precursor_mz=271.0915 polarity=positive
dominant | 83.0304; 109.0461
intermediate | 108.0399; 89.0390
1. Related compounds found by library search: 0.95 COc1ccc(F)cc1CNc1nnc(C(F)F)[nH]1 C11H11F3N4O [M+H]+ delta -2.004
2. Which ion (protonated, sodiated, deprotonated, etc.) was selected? [M+H]+
3. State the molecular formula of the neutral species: C12H15FN2O2S
4. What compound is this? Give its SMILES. CCC(CC#N)NS(=O)(=O)c1c(C)cccc1F
5. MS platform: Bruker timsTOF Pro 2
6. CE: 60 eV
7. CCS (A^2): 155.0
